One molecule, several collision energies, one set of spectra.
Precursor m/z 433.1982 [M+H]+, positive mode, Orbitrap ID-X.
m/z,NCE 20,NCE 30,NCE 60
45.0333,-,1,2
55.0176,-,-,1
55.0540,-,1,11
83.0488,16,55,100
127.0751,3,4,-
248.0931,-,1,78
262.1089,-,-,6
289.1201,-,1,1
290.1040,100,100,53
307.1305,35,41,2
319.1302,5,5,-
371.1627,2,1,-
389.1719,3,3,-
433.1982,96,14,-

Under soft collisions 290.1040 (C16H12N5O+) leads; under hard collisions 83.0488 (C5H7O+) leads.
FRAGMENTS	307.1305 C16H15N6O+, 290.1040 C16H12N5O+, 248.0931 C14H10N5+, 83.0488 C5H7O+, 55.0540 C4H7+
FORMULA	C23H24N6O3
SMILES	O=C(CCc1nnc2c3cc(-c4ccccc4)nn3ccn12)N1CCC2(CC1)OCCO2
